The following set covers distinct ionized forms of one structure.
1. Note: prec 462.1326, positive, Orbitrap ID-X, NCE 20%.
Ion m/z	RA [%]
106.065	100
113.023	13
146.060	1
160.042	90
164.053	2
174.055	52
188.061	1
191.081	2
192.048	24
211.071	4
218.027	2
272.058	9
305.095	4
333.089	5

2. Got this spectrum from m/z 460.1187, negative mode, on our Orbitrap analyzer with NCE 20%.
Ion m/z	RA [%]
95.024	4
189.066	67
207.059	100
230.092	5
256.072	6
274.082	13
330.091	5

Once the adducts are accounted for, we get 461.1253 from 462.1326 as [M+H]+; 461.1260 from 460.1187 as [M-H]-.
1. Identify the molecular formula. C21H23N3O7S
2. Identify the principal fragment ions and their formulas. from the [M-H]- precursor, 330.091 C16H16N3O3S-, 274.082 C13H12N3O4-, 256.072 C13H10N3O3-, 230.092 C12H12N3O2-
3. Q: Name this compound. Lenampicillin
4. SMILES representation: Cc1oc(=O)oc1COC(=O)C1N2C(=O)C(NC(=O)C(N)c3ccccc3)C2SC1(C)C
